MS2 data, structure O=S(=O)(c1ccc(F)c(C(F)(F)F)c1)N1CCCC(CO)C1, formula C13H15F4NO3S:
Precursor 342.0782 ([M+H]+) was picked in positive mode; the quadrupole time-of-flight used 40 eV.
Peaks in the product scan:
INTENSE (over 30%):
226.979	163.017	191.023
MODERATE (5 to 30%):
270.020	82.066	96.082	68.050	97.088	72.045	69.070	228.975
FAINT (up to 5%):
324.068
Collision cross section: 166.1
